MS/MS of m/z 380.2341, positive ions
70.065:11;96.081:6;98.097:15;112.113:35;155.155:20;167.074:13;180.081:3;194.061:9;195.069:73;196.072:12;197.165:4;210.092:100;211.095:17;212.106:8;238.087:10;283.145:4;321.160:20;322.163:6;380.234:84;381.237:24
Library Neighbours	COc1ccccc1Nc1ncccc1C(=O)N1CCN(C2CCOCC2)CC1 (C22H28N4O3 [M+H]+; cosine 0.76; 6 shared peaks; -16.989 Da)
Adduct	[M+H]+
Candidate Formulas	C23H29N3O2 (+2.2 ppm), C13H30FN9OS (-2.6 ppm), C22H34ClNO2 (-2.6 ppm), C19H25N9 (+9.3 ppm); 36 CHNOPSFCl formulas within 10 ppm
Formula	C23H29N3O2
Fragments	321.160 C20H21N2O2+, 210.092 C14H12NO+, 195.069 C13H9NO+, 155.155 C9H19N2+, 112.113 C7H14N+
Rdbe	11
Smiles	COc1ccc2ccccc2c1-c1cc(CN2CCC(NC(C)C)CC2)on1
Name	1-{[3-(2-methoxynaphthalen-1-yl)-1,2-oxazol-5-yl]methyl}-N-(propan-2-yl)piperidin-4-amine
Instrument	Bruker timsTOF Pro 2
Collision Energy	stepped 20/40/60 eV
Ccs	198.4
